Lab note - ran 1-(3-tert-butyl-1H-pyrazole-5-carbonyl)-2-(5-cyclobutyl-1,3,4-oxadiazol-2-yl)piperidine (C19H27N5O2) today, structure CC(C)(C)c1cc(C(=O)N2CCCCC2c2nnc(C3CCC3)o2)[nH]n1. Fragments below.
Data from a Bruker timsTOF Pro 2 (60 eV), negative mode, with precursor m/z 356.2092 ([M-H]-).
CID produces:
{"mass": [98.0621,123.0940,95.0244,216.1147,232.1464,242.1306,122.0628,230.1269,173.0834,206.1304,216.0771],
 "RelativeIntensity": [100,69,48,41,20,13,12,11,10,10,9],
 "ion": ["C5H8NO-","C7H11N2-","C4H3N2O-","C12H14N3O-","C13H18N3O-","","C7H8NO-","","","C11H16N3O-",""]}
CCS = 193.9
